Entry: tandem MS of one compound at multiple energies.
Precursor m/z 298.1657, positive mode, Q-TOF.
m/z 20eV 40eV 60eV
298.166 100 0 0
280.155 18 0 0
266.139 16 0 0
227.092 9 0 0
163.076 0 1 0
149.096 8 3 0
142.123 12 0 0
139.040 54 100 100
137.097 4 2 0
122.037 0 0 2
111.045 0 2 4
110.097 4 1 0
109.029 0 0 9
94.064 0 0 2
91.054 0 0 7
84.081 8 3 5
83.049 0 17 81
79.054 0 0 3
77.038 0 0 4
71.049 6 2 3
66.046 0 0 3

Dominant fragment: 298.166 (C15H24NO5+) at low energy, 139.040 (C7H7O3+) at high energy.
{"adduct": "[M+H]+", "fragments": "280.155 C15H22NO4+; 266.139 C14H20NO4+; 142.123 C8H16NO+; 139.040 C7H7O3+; 83.049 C5H7O+", "formula": "C15H23NO5", "name": "{5-[6-(methoxymethyl)-2,2-dimethylmorpholine-4-carbonyl]-4-methylfuran-2-yl}methanol", "smiles": "COCC1CN(C(=O)c2oc(CO)cc2C)CC(C)(C)O1"}
